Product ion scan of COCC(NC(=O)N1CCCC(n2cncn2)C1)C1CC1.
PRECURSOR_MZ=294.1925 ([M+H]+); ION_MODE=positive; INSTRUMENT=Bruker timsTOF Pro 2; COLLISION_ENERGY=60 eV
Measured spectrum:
65.040, 3% <C5H5+>
67.055, 9% <C5H7+>
70.041, 6% <C2H4N3+>
82.066, 4% <C5H8N+>
84.081, 100% <C5H10N+>
179.093, 2% <C8H11N4O+>
CCS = 166.2
